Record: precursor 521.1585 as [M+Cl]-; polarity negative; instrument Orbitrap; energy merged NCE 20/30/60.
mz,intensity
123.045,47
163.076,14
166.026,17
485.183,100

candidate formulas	C22H26F4N4O4 (+0.2 ppm), C26H30O9 (+0.2 ppm), C19H35F5O4S2 (-1.2 ppm), C16H27F4N8O3P (+2.3 ppm), C12H27F5N10O3S (-3.6 ppm); 158 CHNOPSFCl formulas within 5 ppm
formula	C26H30O9
precursor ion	C26H30ClO9-
fragments	485.183 C26H29O9-; 166.026 C8H6O4-; 123.045 C7H7O2-
class	Steroids and steroid derivatives
np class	Terpenoids > Triterpenoids > Limonoids
name	Rutaevin
smiles	CC1(C)OC2CC(=O)OCC23C1C(=O)C(O)C1(C)C3CCC2(C)C(c3ccoc3)OC(=O)C3OC321
main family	Rutaceae
